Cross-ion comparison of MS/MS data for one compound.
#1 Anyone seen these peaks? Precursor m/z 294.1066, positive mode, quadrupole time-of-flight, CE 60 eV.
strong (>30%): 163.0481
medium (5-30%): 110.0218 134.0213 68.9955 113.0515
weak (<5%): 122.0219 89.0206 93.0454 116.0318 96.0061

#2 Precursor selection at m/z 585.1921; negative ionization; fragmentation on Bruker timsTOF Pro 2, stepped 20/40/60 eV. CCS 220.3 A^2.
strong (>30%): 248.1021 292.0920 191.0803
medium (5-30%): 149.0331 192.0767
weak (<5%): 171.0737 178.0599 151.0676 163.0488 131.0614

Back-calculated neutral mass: 293.0993 from 294.1066 as [M+H]+; 293.0997 from 585.1921 as [2M-H]-.
1. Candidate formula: C11H14F3N3O3
2. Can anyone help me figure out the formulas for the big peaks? from the [M+H]+ precursor, 163.0481 C6H6F3N2+; 134.0213 C5H3F3N+; 113.0515 C5H6FN2+; 68.9955 CF3+
3. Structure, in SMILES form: CC(C(=O)O)C(=O)N(C)Cc1cn(C)nc1C(F)(F)F
